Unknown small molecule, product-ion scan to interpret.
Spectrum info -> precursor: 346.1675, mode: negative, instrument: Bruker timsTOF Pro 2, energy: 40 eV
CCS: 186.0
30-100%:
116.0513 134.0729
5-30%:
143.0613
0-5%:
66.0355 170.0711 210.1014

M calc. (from [M-H]-): 346.1675 + 1.0073 = 347.1748 Da
Tolerance 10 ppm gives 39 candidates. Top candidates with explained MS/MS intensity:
C20H21N5O +0.5 ppm, 100%
C17H22FN5O2 -2.8 ppm, 100%
C18H26N3O2P -4.3 ppm, 100%
C19H26ClN3O -4.8 ppm, 100%
C17H25N5OS -9.2 ppm, 100%
Product-ion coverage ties C20H21N5O with C17H22FN5O2; formula assigned as C20H21N5O (+0.5 ppm, RDBE 13).
Here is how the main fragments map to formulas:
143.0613 C9H7N2-, loss of C11H13N3O
134.0729 C7H8N3-, loss of C13H12N2O
Suggested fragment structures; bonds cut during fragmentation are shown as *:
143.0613 *c1ccnn1-c1ccccc1
134.0729 *Nc1ccnc(C2CC2)n1
Output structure c1ccc(-n2nccc2C2OCCC2Nc2ccnc(C3CC3)n2)cc1, formula C20H21N5O.
Stereochemistry: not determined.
